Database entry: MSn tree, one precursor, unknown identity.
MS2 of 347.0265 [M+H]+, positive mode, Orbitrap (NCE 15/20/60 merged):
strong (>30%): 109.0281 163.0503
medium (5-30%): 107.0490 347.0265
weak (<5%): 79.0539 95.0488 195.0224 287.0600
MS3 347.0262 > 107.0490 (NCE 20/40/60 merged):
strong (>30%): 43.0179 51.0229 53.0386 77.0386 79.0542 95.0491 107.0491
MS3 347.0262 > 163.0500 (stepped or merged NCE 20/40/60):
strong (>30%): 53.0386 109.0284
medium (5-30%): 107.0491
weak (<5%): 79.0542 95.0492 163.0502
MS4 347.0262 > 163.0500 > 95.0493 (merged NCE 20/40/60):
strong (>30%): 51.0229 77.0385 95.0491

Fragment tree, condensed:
C14H11N4O3S2+ -(C6H4N2OS2)-> C8H7N2O2+
FORMULA: C14H10N4O3S2
SMILES: Cc1ccc(-c2nnc(CSc3nnc(-c4cccs4)o3)o2)o1
